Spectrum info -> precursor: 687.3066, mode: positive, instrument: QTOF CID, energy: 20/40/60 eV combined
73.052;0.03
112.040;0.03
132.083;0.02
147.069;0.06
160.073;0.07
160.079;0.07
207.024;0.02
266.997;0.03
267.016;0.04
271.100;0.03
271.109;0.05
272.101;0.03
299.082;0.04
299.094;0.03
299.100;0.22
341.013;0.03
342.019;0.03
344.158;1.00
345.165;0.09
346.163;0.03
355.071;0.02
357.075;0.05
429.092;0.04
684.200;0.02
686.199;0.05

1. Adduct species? [2M+H]+
2. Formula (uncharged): C16H20F3N3O2
3. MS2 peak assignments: 344.158 C16H21F3N3O2+, 299.100 C14H14F3N2O2+, 272.101 C12H13F3N3O+
4. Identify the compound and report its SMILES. CN(C)C(=O)Cc1ccccc1NC1CCN(CC(F)(F)F)C1=O
5. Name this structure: N,N-dimethyl-2-(2-{[2-oxo-1-(2,2,2-trifluoroethyl)pyrrolidin-3-yl]amino}phenyl)acetamide
